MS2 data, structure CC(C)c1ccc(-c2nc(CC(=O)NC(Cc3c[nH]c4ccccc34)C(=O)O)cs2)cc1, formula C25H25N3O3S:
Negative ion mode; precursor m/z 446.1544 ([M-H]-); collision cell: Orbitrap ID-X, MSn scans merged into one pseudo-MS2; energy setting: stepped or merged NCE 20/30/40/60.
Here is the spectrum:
strong (>30%): 203.0814 116.0501 74.0243
medium (5-30%): 159.0921 142.0656 446.1521 72.0087
weak (<5%): 186.0552 130.0656
